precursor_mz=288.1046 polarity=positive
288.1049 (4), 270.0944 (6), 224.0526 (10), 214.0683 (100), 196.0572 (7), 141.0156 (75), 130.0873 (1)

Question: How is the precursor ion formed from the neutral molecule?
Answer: [M+H]+
Question: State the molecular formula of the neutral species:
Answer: C13H15F2NO4
Question: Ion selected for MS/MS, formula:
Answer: C13H16F2NO4+
Question: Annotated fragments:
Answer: 270.0944 C13H14F2NO3+; 224.0526 C11H8F2NO2+; 214.0683 C10H10F2NO2+; 196.0572 C10H8F2NO+; 141.0156 C7H3F2O+
Question: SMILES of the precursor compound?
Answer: CCOC(=O)C(C)(O)CNC(=O)c1ccc(F)cc1F
Question: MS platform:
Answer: Bruker timsTOF Pro 2
Question: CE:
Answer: 20 eV
Question: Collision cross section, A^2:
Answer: 158.5
